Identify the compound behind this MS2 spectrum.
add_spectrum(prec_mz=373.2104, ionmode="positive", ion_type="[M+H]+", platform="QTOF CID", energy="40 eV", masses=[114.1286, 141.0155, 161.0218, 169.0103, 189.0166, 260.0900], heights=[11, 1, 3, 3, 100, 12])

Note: [M+H]+ assumed; M = 373.2104 - 1.0073 = 372.2031 Da.
Mass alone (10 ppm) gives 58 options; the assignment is C19H27F3N2O2, error +1.8 ppm, RDBE 6.
Major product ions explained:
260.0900 C12H13F3NO2+, loss of C7H15N
189.0166 C8H4F3O2+, loss of C11H24N2
114.1286 C7H16N+, loss of C12H12F3NO2
Proposed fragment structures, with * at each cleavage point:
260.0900 *C(C)(C)CNC(=O)c1cc(O)ccc1C(F)(F)F
189.0166 *C(=O)c1cc(O)ccc1C(F)(F)F
114.1286 *N1CCCC(CC)C1
What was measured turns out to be CCC1CCCN(C(C)(C)CNC(=O)c2cc(O)ccc2C(F)(F)F)C1, i.e. C19H27F3N2O2.
